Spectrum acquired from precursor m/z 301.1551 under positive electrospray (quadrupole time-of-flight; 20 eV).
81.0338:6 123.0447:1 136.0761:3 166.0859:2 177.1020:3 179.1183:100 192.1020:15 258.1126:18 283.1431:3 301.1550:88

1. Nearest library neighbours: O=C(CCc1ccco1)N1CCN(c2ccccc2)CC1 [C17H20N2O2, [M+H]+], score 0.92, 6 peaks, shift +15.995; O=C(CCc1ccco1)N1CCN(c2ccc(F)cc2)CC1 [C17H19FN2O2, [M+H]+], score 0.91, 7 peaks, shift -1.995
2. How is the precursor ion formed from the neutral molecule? [M+H]+
3. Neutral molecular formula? C17H20N2O3
4. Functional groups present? amide; phenol; aniline nitrogen; benzene ring; piperazine; furan
5. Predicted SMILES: O=C(CCc1ccco1)N1CCN(c2ccccc2O)CC1
